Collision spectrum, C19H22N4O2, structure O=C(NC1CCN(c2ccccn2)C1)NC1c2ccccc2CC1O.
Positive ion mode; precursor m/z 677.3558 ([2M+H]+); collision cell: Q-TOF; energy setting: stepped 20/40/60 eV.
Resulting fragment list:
- [133.0646]=0.06 [C9H9O+]
- [147.0910]=0.05 [C9H11N2+]
- [164.1186]=0.39 [C9H14N3+]
- [190.0981]=0.85 [C10H12N3O+]
- [339.1818]=1.00 [C19H23N4O2+]
